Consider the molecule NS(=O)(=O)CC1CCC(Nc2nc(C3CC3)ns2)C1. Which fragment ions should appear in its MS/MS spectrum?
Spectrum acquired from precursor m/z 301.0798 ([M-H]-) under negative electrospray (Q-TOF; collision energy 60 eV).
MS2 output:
| m/z | abundance | label |
| --- | --- | --- |
| 61.971 | 116 | NOS- |
| 63.964 | 191 | O2S- |
| 78.974 | 284 | HNO2S- |
| 79.982 | 1000 | H2NO2S- |
Ion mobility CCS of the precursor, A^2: 170.3
